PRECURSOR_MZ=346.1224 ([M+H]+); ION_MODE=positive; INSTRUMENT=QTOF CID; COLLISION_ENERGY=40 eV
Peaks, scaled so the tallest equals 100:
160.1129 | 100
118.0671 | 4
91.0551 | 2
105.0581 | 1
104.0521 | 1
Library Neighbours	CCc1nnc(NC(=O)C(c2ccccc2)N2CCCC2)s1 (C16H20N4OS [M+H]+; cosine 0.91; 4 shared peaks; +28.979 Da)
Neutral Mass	345.1147
Formula	C17H19N3O3S
Smiles	O=C(NCc1ccc(S(=O)(=O)N2CCCC2)cc1)c1ccccn1
